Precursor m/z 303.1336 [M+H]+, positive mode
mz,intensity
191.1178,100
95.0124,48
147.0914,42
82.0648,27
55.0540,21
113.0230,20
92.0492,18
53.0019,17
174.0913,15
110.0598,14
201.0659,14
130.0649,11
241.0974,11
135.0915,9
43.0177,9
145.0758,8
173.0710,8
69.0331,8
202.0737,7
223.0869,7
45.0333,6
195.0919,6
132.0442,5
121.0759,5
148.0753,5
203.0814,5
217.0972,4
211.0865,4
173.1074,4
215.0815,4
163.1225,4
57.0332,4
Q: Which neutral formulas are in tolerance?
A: C16H18N2O4 (-1.1 ppm), C12H22F3O3P (+1.5 ppm), C9H18N8O2S (-3.4 ppm); 19 CHNOPSFCl formulas within 5 ppm
Q: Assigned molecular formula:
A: C16H18N2O4
Q: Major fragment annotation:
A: 191.1178 C11H15N2O+, 147.0914 C9H11N2+, 113.0230 C5H5O3+, 95.0124 C5H3O2+, 92.0492 C6H6N+, 82.0648 C5H8N+, 55.0540 C4H7+, 53.0019 C3HO+
Q: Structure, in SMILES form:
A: O=C1CCCCN1c1cccc(NC(=O)C2(C(=O)O)CC2)c1
Q: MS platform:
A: Orbitrap ID-X
Q: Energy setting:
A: NCE 60
